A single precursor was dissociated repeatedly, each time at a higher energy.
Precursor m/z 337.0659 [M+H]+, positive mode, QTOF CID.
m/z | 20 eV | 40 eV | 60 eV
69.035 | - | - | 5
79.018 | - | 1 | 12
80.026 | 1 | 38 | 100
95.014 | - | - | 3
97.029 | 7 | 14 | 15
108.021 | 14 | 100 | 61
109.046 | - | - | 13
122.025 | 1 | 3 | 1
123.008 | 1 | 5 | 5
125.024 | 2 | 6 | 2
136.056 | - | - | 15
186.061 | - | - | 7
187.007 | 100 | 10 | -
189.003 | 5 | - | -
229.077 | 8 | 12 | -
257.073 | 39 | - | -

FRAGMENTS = 257.073 C14H10FN2O2+; 229.077 C13H10FN2O+; 109.046 C7H6F+; 79.018 C5H3O+
FORMULA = C15H13FN2O4S
SMILES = Cc1cc(-c2noc(-c3ccc(CS(C)(=O)=O)o3)n2)ccc1F
